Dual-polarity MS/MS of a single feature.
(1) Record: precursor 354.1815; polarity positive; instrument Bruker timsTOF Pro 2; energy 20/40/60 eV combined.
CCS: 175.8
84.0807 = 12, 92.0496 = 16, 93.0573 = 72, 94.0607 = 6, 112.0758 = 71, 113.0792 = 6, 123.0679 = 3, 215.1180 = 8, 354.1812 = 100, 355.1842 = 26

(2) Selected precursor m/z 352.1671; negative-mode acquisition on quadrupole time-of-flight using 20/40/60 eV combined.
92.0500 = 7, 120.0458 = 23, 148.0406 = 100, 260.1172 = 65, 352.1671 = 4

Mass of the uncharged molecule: 353.1742 from 354.1815 as [M+H]+; 353.1744 from 352.1671 as [M-H]-.
Q: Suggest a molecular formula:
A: C20H23N3O3
Q: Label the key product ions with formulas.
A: from the [M-H]- precursor, 260.1172 C17H14N3-, 148.0406 C8H6NO2-, 120.0458 C7H6NO-, 92.0500 C6H6N-
Q: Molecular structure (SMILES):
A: Cc1cc(OCc2cccnc2)ccc1NC(=O)C1CCCC(=O)N1C
Q: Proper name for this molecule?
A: 1-methyl-N-{2-methyl-4-[(pyridin-3-yl)methoxy]phenyl}-6-oxopiperidine-2-carboxamide
